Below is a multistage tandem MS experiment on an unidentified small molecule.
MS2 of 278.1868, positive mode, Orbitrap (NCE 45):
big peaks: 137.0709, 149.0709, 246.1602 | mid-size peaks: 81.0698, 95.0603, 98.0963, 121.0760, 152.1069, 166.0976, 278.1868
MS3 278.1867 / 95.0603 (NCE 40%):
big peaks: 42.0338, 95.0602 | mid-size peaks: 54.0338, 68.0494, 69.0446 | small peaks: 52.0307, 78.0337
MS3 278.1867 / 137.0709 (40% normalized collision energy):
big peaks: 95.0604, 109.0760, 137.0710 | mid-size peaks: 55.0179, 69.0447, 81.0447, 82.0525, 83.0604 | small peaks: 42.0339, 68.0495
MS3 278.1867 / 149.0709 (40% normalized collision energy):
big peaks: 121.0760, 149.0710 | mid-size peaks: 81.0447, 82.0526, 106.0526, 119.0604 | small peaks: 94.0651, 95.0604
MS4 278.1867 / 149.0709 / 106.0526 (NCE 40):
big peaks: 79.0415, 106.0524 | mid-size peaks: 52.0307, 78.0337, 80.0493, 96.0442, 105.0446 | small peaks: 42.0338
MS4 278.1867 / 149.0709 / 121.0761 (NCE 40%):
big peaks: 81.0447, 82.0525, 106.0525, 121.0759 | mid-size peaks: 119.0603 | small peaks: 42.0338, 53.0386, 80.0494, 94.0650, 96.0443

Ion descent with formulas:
C15H24N3O2+, minus C10H17NO2 gives C5H7N2+
C15H24N3O2+, minus C8H15NO gives C7H9N2O+
C15H24N3O2+, minus C7H15NO gives C8H9N2O+, minus C2H3O gives C6H6N2+
C15H24N3O2+, minus C7H15NO gives C8H9N2O+, minus CO gives C7H9N2+
adduct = [M+H]+
formula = C15H23N3O2
smiles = COC1(CNC(=O)C2CCc3nccn3C2)CCCC1
